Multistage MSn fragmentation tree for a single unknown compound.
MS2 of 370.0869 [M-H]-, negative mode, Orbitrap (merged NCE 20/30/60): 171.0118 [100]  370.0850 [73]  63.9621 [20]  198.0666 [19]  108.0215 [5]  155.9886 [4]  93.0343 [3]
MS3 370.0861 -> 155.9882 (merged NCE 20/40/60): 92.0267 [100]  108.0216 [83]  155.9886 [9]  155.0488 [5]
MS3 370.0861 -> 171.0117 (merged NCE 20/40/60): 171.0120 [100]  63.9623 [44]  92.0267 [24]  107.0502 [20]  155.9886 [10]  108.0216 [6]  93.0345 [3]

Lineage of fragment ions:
C18H16N3O4S- -(C11H9N3O)-> C7H7O3S-
FORMULA: C18H17N3O4S
SMILES: COc1ccc(S(=O)(=O)Nc2cccnc2Nc2ccc(O)cc2)cc1
